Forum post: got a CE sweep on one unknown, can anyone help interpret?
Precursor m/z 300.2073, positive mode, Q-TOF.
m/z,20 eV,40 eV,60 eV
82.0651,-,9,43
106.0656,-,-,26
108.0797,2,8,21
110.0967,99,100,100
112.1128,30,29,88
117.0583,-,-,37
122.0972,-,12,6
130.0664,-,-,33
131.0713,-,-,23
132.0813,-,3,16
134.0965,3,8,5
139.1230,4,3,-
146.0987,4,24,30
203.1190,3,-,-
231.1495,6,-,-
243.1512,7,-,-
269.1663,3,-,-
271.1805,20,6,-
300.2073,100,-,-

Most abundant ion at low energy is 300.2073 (C18H26N3O+); at high energy it is 110.0967 (C7H12N+).
Adduct: [M+H]+
Fragments: 271.1805 C17H23N2O+; 146.0987 C10H12N+; 132.0813 C9H10N+; 130.0664 C9H8N+; 122.0972 C8H12N+; 117.0583 C8H7N+; 112.1128 C7H14N+; 110.0967 C7H12N+
Formula: C18H25N3O
Smiles: CC1Cc2ccccc2N1C(=O)CNC1(C2CCNC2)CC1
